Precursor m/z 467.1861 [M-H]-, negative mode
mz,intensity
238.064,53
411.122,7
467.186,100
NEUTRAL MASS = 468.1944
FORMULA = C23H28N6O3S
PRECURSOR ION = C23H27N6O3S-
SMILES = CCC(C)n1nnc2cc(S(=O)(=O)N(C)CC(=O)NCCc3c[nH]c4ccccc34)ccc21
INSTRUMENT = Orbitrap ID-X
COLLISION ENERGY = 20% (normalized)
